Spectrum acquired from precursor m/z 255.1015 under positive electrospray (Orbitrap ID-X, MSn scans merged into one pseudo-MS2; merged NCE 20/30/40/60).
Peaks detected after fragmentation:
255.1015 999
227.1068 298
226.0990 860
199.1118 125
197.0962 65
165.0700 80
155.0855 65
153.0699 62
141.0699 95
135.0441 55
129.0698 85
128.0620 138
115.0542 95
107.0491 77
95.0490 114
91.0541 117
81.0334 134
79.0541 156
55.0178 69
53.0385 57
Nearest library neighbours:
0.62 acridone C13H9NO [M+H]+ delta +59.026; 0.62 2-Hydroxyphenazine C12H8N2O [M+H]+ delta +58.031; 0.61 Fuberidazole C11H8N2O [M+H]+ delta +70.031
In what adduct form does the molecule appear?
[M+H]+
Possible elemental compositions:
C16H14O3 (-0.3 ppm), C7H16FN4O3P (-0.7 ppm), C11H15ClN4O (+3.1 ppm), C11H17F3OS (-3.9 ppm); 15 CHNOPSFCl formulas within 5 ppm
What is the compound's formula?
C16H14O3
Which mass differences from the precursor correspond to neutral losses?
CO (carbon monoxide) to 227.1068
Q: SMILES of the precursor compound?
O=C1C(=Cc2ccco2)CCCC1=Cc1ccco1
